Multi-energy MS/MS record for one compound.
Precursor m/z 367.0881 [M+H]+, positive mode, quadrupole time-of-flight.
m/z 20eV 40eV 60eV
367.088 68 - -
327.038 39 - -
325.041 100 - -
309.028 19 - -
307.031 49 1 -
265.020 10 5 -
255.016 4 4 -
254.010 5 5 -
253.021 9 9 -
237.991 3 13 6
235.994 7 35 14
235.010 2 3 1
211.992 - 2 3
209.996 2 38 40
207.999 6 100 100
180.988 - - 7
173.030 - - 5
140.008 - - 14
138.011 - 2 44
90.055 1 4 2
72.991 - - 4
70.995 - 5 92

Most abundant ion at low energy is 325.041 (C14H14ClN2O3S+); at high energy it is 207.999 (C10H7ClNS+).
FRAGMENTS	325.041 C14H14ClN2O3S+; 307.031 C14H12ClN2O2S+; 265.020 C12H10ClN2OS+; 235.994 C11H7ClNOS+; 207.999 C10H7ClNS+
FORMULA	C17H19ClN2O3S
SMILES	CC(C)OC(=O)CCNC(=O)Cc1csc(-c2ccc(Cl)cc2)n1
NAME	propan-2-yl 3-{2-[2-(4-chlorophenyl)-1,3-thiazol-4-yl]acetamido}propanoate
